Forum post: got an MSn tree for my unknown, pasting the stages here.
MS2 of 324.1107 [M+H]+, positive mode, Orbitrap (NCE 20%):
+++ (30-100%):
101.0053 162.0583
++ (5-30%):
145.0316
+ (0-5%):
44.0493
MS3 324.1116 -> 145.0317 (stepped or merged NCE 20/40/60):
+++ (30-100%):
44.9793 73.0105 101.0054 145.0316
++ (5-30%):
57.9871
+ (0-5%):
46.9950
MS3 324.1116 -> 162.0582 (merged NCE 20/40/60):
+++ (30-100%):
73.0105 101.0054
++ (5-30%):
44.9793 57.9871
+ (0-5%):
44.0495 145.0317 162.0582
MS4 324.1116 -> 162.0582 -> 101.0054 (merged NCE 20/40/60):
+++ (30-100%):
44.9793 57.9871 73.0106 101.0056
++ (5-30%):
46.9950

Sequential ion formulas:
C12H22NO7S+ -(C6H13NO5)-> C6H9O2S+
C12H22NO7S+ -(C6H10O5)-> C6H12NO2S+ -(C2H7NO)-> C4H5OS+
- Formula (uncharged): C12H21NO7S
- Which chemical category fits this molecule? Fatty Acyls
- What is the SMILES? CSC=CC(=O)NCCOC1OC(CO)C(O)C(O)C1O
- Molecule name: Entadamide-a-beta-d-glucopyranoside
